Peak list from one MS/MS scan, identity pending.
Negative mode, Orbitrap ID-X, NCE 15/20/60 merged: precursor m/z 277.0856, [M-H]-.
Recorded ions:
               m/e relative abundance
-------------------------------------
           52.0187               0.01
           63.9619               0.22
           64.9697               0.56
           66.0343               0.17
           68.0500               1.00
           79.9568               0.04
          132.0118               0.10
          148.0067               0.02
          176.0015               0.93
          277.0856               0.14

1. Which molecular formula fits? C10H18N2O5S
2. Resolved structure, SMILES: C=CCC(NS(=O)(=O)N1CCOC(C)C1)C(=O)O
